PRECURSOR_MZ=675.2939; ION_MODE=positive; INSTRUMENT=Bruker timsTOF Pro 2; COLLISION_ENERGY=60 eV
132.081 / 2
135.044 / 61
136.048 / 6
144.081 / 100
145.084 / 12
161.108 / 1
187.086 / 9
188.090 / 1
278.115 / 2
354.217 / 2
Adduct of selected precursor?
[2M+H]+
MONOISOTOPIC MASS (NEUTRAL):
337.1426
Formula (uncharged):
C19H19N3O3
Main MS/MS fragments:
187.086 C11H11N2O+, 144.081 C10H10N+, 135.044 C8H7O2+
Report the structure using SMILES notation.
O=C(NCCc1c[nH]c2ccccc12)NCc1ccc2c(c1)OCO2
